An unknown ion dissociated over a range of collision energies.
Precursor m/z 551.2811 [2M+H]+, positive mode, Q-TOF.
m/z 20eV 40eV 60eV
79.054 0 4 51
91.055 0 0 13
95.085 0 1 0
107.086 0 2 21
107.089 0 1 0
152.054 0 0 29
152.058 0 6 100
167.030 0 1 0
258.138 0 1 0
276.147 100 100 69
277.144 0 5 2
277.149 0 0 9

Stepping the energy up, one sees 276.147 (C13H18N5O2+) lose its lead to 152.058 (C5H6N5O+).
fragments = 276.147 C13H18N5O2+; 152.058 C5H6N5O+; 107.086 C8H11+; 91.055 C7H7+; 79.054 C6H7+
formula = C13H17N5O2
smiles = Cn1nnc2c(=O)n(CC3CCC4(CCC4)O3)cnc21
